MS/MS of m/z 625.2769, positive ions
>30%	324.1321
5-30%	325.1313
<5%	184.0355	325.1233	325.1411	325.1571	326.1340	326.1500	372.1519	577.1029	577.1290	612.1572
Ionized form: [2M+Na]+
Calculate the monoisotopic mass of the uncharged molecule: 301.1426
Elemental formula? C16H19N3O3
For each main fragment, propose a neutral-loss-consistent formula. 324.1321 C16H19N3NaO3+
Instrument: Bruker timsTOF Pro 2
Which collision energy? 20 eV
CCS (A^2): 225.4
